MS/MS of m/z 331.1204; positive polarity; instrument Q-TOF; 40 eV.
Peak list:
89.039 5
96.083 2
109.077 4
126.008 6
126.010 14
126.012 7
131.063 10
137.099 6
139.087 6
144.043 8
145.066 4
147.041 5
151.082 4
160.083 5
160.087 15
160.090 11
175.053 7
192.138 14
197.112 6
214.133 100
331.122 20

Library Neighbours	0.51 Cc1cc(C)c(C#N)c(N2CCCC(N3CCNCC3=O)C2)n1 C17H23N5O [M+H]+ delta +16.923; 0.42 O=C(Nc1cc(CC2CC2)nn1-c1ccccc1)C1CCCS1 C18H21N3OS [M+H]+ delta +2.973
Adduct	[M+Na]+
Candidate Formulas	C12H14F2N8 (+0.7 ppm), C14H20N4O2S (+1.6 ppm), C9H15F3N8O (-3.0 ppm), C19H17FN2O (-4.3 ppm), C11H24N4O2S2 (-9.4 ppm); 33 CHNOPSFCl formulas within 10 ppm
Formula	C14H20N4O2S
Fragments	214.133 C13H16N3+, 160.087 C9H10N3+, 131.063 C5H11N2S+, 89.039 C7H5+
Smiles	Cc1cc(C)c(C#N)c(N2CCCC(NS(C)(=O)=O)C2)n1
